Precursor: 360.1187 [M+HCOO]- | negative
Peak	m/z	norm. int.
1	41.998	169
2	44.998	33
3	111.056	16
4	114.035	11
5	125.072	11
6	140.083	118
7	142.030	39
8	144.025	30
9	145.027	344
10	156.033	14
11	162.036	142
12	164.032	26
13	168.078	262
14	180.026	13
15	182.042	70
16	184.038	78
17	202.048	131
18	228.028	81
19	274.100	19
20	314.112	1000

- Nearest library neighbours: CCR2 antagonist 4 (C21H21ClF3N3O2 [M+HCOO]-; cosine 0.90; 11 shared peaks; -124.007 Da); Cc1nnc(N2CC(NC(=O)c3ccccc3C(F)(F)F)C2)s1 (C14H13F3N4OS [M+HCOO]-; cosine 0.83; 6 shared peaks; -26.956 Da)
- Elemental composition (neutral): C14H16F3N3O2
- Annotation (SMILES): O=C(CNC(=O)c1cccc(C(F)(F)F)c1)NC1CCNC1
- MS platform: Orbitrap ID-X, MSn scans merged into one pseudo-MS2
- Collision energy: NCE 15/20/40/60 merged
